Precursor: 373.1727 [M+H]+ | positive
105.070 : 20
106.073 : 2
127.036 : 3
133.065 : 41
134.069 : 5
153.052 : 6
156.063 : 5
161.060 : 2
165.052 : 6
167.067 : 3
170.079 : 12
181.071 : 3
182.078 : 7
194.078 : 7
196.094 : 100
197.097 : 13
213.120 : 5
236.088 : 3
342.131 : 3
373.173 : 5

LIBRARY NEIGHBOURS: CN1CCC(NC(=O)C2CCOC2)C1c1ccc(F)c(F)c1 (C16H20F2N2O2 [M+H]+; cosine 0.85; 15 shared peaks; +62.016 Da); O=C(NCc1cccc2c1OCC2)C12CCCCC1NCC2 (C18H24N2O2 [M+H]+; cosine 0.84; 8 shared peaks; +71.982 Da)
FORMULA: C21H22F2N2O2
GROUPS: amide; tertiary amine; benzene ring; pyrrolidine; aryl fluoride
SMILES: CN1CCC(NC(=O)C2COc3ccccc3C2)C1c1ccc(F)c(F)c1
INSTRUMENT: Bruker timsTOF Pro 2
COLLISION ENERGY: 40 eV
CCS: 184.6
